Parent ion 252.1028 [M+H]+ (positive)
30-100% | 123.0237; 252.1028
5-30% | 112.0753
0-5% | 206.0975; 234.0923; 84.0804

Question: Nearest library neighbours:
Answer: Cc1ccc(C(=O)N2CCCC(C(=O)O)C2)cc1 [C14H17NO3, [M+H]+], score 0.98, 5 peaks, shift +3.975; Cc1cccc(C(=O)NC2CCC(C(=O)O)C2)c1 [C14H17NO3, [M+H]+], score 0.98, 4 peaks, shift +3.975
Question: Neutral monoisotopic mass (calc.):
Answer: 251.0958
Question: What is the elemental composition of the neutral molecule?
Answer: C13H14FNO3
Question: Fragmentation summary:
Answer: 206.0975 C12H13FNO+; 123.0237 C7H4FO+; 112.0753 C6H10NO+
Question: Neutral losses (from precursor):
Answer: CH2O2 (formic acid (or H2O + CO)) to 206.0975
Question: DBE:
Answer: 7
Question: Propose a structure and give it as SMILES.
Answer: O=C(O)C1CCN(C(=O)c2ccc(F)cc2)CC1
Question: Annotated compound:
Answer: 1-(4-fluorobenzoyl)piperidine-4-carboxylic acid
Question: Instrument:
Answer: Orbitrap ID-X
Question: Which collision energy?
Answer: 20% (normalized)
